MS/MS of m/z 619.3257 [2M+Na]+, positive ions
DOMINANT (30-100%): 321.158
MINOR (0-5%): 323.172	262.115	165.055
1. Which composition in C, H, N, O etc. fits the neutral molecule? C18H22N2O2
2. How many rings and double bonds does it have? 9
3. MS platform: Bruker timsTOF Pro 2
4. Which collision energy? 60 eV
5. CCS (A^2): 237.3
